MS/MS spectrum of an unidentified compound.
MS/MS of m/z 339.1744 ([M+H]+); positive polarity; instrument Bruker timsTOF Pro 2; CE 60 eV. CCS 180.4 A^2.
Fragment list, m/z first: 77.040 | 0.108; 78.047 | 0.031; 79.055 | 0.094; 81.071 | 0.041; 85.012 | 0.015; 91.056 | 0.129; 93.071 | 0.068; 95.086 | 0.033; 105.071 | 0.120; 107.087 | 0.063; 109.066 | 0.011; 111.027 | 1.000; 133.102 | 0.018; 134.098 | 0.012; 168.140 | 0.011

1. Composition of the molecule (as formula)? C17H26N2O3S
2. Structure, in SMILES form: Cc1cscc1CNC(=O)NCC1CCC2(CCOCC2)C1O
